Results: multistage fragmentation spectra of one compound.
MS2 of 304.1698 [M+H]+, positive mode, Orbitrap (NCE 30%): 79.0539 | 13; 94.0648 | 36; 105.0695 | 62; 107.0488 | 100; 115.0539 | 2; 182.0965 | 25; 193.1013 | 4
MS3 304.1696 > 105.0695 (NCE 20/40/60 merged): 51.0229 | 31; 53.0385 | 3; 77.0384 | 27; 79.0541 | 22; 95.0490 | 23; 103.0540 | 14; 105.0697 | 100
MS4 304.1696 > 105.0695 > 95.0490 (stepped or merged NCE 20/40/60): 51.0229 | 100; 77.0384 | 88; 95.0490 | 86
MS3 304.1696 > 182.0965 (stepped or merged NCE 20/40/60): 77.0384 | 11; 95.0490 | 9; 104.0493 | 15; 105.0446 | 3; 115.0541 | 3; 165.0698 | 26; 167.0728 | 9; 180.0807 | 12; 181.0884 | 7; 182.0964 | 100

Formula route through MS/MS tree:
C21H22NO+ -(C13H13NO)-> C8H9+
C21H22NO+ -(C8H10O)-> C13H12N+
formula: C21H21NO
name: 3-Anilino-1,3-diphenyl-1-propanol
smiles: OC(CC(Nc1ccccc1)c1ccccc1)c1ccccc1
